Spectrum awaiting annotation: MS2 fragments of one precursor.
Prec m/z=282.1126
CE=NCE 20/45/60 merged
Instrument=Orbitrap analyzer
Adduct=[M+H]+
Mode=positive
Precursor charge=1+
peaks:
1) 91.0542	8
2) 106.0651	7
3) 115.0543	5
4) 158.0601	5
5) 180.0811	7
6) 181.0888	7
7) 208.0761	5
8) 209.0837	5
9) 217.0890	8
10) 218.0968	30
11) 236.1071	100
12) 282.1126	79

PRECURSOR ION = C17H16NO3+
DIAGNOSTIC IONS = 91.0542 = benzyl/tropylium
FORMULA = C17H15NO3
CLASS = Phenylpropanoids and polyketides / Phenylpropanoic acids
NAME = indoprofen
SMILES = c12ccccc1C(=O)N(c1ccc(C(C)C(=O)O)cc1)C2
